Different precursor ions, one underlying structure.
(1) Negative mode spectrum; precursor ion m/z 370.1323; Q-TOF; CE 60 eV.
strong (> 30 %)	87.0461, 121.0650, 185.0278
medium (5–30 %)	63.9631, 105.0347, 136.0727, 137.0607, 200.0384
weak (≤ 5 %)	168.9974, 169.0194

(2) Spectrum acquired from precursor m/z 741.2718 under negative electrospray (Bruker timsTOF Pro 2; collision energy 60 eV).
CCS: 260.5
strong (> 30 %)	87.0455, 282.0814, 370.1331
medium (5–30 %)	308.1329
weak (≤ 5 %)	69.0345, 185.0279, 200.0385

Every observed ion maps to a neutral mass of 371.1396 from 370.1323 as [M-H]-, 371.1395 from 741.2718 as [2M-H]-.
Provide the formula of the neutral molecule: C17H25NO6S
Exercise: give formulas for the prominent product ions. from the [M-H]- precursor, 200.0384 C8H10NO3S-, 185.0278 C8H9O3S-, 121.0650 C8H9O-, 105.0347 C7H5O-, 87.0461 C4H7O2-
Proposed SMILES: COCc1cccc(S(=O)(=O)N2CCC(O)(C(C)(C)C(=O)O)CC2)c1
